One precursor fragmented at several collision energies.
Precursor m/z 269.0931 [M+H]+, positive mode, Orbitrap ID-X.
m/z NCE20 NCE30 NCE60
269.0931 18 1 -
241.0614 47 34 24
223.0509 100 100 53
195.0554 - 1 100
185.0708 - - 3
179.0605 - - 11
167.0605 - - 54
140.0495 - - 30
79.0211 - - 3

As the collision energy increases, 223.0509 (C13H7N2O2+) gives way to 195.0554 (C12H7N2O+) as the dominant ion.
{"fragments": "241.0614 C13H9N2O3+, 223.0509 C13H7N2O2+, 195.0554 C12H7N2O+, 179.0605 C12H7N2+, 167.0605 C11H7N2+", "formula": "C15H12N2O3", "smiles": "CCOC(=O)c1c[nH]c2c(ccc3cccnc32)c1=O"}
